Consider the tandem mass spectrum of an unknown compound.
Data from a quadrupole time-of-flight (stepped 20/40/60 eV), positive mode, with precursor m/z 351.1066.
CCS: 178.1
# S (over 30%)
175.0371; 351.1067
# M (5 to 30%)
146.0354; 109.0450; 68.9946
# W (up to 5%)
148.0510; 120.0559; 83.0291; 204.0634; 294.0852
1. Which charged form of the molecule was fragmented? [M+H]+
2. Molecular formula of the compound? C16H13F3N4O2
3. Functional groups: amide, benzene ring, pyrazole, trifluoromethyl
4. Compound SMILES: CN(Cc1ccc(OC(F)(F)F)cc1)C(=O)c1cnn2ncccc12
